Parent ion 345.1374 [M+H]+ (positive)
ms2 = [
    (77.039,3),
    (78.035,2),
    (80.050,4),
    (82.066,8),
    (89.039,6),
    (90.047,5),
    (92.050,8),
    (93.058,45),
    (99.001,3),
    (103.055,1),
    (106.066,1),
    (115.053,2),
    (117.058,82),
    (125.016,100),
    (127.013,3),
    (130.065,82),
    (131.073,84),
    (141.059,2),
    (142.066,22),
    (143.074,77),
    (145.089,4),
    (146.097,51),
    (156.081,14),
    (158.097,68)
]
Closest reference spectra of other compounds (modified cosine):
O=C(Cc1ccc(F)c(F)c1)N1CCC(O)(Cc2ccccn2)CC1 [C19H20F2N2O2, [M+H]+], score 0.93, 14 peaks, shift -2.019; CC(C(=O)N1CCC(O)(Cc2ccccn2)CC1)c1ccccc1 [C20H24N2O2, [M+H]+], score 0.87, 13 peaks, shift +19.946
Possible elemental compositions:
C12H21ClN8S (+0.8 ppm), C19H21ClN2O2 (+2.8 ppm), C17H20ClF3N2 (+9.9 ppm); 72 CHNOPSFCl formulas within 10 ppm
Which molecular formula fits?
C19H21ClN2O2
Propose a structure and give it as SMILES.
c1cc(Cl)ccc1CC(=O)N1CCC(O)(Cc2ccccn2)CC1
Can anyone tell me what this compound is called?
2-(4-chlorophenyl)-1-{4-hydroxy-4-[(pyridin-2-yl)methyl]piperidin-1-yl}ethan-1-one
Instrument:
Bruker timsTOF Pro 2
Collision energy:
60 eV
